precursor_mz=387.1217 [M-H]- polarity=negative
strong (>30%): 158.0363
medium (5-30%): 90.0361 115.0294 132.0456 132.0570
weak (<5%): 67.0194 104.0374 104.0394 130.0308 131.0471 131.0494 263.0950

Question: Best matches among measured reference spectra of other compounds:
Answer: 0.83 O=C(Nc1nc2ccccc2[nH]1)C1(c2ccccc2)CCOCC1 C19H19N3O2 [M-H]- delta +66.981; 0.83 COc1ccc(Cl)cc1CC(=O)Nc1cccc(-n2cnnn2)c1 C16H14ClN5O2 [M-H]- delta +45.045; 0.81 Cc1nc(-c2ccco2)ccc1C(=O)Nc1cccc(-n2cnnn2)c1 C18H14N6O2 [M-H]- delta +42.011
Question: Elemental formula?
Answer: C20H16N6O3
Question: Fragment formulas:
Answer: 132.0456 C8H6NO-; 130.0308 C8H4NO-; 90.0361 C6H4N-
Question: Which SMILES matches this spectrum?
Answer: Cc1ccc(C(=O)Nc2cccc(-n3cnnn3)c2)cc1NC(=O)c1ccco1
Question: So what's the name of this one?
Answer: N-(2-methyl-5-{[3-(1H-1,2,3,4-tetrazol-1-yl)phenyl]carbamoyl}phenyl)furan-2-carboxamide
Question: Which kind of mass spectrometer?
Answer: Bruker timsTOF Pro 2
Question: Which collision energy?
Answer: 60 eV
Question: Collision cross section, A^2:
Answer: 202.1
